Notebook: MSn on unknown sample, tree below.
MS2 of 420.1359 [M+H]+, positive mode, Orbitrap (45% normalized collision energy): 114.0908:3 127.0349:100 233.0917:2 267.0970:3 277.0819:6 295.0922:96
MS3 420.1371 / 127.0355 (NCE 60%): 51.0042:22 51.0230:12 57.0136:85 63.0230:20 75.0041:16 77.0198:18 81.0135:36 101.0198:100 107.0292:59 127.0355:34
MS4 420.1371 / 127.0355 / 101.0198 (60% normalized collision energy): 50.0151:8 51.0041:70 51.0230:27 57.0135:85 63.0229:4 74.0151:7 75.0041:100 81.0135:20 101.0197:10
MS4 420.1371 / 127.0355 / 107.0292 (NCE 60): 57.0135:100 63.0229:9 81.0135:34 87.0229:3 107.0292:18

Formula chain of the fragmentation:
C20H20F2N3O5+, minus C13H15N3O5 gives C7H5F2+, minus C2H2 gives C5H3F2+
C20H20F2N3O5+, minus C13H15N3O5 gives C7H5F2+, minus FH gives C7H4F+
Candidate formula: C20H19F2N3O5. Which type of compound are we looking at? Pyridinecarboxylic acids and derivatives. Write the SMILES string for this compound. CC1CCOC2Cn3cc(C(=O)NCc4ccc(F)cc4F)c(=O)c(O)c3C(=O)N12. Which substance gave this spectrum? Dolutegravir.
